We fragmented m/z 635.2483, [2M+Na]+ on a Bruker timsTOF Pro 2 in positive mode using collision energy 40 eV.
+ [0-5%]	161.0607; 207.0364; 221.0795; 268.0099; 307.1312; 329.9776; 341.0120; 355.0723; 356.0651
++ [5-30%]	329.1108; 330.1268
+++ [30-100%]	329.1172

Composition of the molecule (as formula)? C15H16F2N4O
Translate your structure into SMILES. Cc1cc(C(=O)N2CCCC(n3ccnn3)C2)c(F)cc1F
